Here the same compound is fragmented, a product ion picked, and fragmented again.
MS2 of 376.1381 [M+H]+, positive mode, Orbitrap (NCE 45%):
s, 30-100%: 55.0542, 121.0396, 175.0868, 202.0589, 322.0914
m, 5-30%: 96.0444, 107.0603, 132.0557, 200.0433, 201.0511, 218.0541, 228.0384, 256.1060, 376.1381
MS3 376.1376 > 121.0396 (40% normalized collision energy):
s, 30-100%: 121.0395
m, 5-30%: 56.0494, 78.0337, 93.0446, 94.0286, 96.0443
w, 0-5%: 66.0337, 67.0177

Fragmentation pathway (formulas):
C18H17F3N5O+ -(C12H12F3N3)-> C6H5N2O+
Question: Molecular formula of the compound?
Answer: C18H16F3N5O
Question: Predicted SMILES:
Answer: Cn1c(C(F)(F)F)nc2cncc(C(=O)N(CC3CC3)c3cccnc3)c21
Question: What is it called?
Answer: N-(cyclopropylmethyl)-1-methyl-N-(pyridin-3-yl)-2-(trifluoromethyl)-1H-imidazo[4,5-c]pyridine-7-carboxamide
